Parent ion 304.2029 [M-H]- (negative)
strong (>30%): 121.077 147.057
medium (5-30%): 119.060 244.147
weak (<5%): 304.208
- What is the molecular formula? C17H27N3O2
- Assign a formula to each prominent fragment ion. 244.147 C14H18N3O-, 147.057 C8H7N2O-, 121.077 C7H9N2-, 119.060 C7H7N2-
- Identify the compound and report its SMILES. CCCOC1CCCN(C(=O)Nc2ccc(C)nc2C)CC1
- MS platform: Bruker timsTOF Pro 2
- Which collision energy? 40 eV
- CCS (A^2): 182.0
